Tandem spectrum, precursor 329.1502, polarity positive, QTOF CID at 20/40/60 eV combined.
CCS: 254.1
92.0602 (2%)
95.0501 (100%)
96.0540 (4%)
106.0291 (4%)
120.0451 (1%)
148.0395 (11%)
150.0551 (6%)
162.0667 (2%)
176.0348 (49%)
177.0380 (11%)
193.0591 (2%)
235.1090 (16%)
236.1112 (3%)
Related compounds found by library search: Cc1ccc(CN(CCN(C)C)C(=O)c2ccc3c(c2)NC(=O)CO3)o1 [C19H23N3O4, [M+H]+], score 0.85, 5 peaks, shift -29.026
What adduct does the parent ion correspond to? [M+H]+
Proposed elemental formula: C18H20N2O4
Fragmentation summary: 235.1090 C12H15N2O3+; 176.0348 C9H6NO3+; 150.0551 C8H8NO2+; 148.0395 C8H6NO2+; 95.0501 C6H7O+
Structure, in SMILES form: Cc1ccc(CN(C(=O)c2ccc3c(c2)NC(=O)CO3)C(C)C)o1
